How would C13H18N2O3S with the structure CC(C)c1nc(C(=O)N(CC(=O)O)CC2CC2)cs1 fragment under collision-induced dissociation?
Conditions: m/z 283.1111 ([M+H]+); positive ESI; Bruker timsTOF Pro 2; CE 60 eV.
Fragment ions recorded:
154.034; 88 / 136.021; 6 / 126.038; 33 / 111.985; 3 / 109.012; 6 / 99.026; 5 / 93.059; 6 / 85.010; 2 / 84.974; 9 / 83.990; 100 / 82.066; 8 / 77.038; 3 / 71.990; 2
CCS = 163.8
